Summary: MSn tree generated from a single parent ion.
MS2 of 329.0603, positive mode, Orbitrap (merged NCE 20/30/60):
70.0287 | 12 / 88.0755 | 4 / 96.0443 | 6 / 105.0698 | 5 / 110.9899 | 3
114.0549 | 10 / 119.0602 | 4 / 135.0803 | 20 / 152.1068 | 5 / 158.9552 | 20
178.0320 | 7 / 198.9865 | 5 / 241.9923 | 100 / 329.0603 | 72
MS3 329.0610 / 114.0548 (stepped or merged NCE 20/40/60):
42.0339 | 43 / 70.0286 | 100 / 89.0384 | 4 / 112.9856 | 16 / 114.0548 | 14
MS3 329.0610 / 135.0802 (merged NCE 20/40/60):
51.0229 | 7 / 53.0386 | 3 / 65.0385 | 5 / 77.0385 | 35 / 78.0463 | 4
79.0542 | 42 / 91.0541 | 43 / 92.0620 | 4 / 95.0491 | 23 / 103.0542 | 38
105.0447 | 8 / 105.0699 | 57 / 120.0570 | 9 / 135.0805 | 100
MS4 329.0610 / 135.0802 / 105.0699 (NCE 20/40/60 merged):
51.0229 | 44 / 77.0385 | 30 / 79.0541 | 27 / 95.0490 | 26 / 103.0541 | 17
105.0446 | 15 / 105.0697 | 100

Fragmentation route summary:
C12H18BrN4O2+, minus C7H10BrN3 gives C5H8NO2+
Question: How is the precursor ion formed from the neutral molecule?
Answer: [M+H]+
Question: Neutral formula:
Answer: C12H17BrN4O2
Question: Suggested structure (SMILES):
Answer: O=C(N1CCOCC1)N1CC(Cn2cc(Br)cn2)C1
